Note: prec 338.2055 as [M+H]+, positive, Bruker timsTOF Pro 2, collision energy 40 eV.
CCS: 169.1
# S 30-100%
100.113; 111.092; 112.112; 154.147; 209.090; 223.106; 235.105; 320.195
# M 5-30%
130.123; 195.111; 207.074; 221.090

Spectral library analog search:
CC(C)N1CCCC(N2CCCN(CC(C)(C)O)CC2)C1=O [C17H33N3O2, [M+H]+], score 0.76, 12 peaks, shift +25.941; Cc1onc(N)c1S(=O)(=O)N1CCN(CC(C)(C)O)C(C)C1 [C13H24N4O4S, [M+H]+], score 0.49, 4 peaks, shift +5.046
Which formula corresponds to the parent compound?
C15H26F3N3O2
Major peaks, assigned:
320.195 C15H25F3N3O+; 235.105 C10H14F3N2O+; 223.106 C9H14F3N2O+; 209.090 C8H12F3N2O+; 154.147 C9H18N2+; 112.112 C7H14N+; 111.092 C6H11N2+; 100.113 C6H14N+
Propose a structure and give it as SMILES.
CC(C)(O)CN1CCCN(C2CCN(CC(F)(F)F)C2=O)CC1
Can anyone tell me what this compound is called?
3-[4-(2-hydroxy-2-methylpropyl)-1,4-diazepan-1-yl]-1-(2,2,2-trifluoroethyl)pyrrolidin-2-one
